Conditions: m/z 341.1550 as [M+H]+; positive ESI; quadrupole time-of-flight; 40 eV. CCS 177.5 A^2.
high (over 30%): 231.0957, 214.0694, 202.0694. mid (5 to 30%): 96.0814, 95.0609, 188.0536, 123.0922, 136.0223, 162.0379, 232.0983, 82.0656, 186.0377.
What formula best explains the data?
C17H20N6S
Elucidated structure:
c1ccc2sc(C3CCCCN3Cc3nnnn3C3CC3)nc2c1
